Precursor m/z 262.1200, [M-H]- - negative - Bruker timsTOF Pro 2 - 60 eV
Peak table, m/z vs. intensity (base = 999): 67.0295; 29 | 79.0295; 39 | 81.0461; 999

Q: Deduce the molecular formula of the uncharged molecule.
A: C13H17N3O3
Q: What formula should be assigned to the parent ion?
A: C13H16N3O3-
Q: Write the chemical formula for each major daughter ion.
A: 81.0461 C4H5N2-; 79.0295 C4H3N2-
Q: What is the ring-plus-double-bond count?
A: 7
Q: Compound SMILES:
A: c1ncc(C(=O)N2CCC3(C(=O)O)CCCC23)n1C
Q: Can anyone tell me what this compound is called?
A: rac-(3aR,6aS)-1-(1-methyl-1H-imidazole-5-carbonyl)-octahydrocyclopenta[b]pyrrole-3a-carboxylic acid
